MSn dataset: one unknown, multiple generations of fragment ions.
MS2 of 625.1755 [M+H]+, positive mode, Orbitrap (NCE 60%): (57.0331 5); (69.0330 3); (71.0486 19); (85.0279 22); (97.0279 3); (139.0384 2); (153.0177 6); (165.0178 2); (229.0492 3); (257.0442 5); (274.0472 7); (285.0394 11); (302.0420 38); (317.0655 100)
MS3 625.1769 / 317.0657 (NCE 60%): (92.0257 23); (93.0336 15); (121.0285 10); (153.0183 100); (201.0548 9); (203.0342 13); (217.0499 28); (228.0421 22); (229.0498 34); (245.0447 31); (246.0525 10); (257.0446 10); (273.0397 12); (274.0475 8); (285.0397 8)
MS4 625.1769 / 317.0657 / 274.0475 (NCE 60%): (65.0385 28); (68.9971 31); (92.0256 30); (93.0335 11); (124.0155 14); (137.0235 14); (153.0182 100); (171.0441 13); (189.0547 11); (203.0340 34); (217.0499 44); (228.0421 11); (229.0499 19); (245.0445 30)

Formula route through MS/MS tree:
C28H33O16+, minus C12H20O9 gives C16H13O7+, minus C2H3O gives C14H10O6+
FORMULA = C28H32O16
SMILES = COc1cc(-c2oc3cc(O)cc(O)c3c(=O)c2OC2OC(COC3OC(C)C(O)C(O)C3O)C(O)C(O)C2O)ccc1O
REPORTED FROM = Calendula officinalis, Ginkgo biloba, Artemisia capillaris and others
